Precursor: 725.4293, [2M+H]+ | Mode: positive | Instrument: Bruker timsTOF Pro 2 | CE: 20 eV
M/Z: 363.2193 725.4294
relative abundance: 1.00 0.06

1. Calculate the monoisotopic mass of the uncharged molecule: 362.2107
2. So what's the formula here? C22H26N4O
